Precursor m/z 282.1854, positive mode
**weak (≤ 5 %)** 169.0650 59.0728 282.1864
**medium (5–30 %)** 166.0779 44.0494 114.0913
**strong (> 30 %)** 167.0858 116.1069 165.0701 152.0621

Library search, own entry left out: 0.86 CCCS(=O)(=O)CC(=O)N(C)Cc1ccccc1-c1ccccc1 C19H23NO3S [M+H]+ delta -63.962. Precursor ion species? [M+H]+. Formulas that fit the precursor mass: C19H23NO (+0.6 ppm), C11H27N3O3S (+2.9 ppm), C16H24FNO2 (-3.5 ppm); 5 CHNOPSFCl formulas within 5 ppm. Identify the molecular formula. C19H23NO. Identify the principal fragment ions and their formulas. 167.0858 C13H11+, 165.0701 C13H9+, 116.1069 C6H14NO+. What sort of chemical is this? Benzenoids > Benzene and substituted derivatives > Diphenylmethanes. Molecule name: diphenylpyraline. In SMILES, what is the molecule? CN1CCC(OC(c2ccccc2)c2ccccc2)CC1. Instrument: Orbitrap ID-X. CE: 60% (normalized).
